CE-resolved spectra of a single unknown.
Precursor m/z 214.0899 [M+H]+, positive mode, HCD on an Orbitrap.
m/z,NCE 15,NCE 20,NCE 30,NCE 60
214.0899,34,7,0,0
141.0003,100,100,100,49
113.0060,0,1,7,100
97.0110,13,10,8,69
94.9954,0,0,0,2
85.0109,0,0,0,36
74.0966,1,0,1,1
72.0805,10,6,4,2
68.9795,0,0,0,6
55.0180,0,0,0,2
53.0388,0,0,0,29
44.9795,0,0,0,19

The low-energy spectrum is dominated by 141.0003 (C6H5O2S+), the high-energy spectrum by 113.0060 (C5H5OS+).
formula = C10H15NO2S
name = 5-[(diethylamino)methyl]thiophene-2-carboxylic acid
smiles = CCN(CC)Cc1ccc(C(=O)O)s1
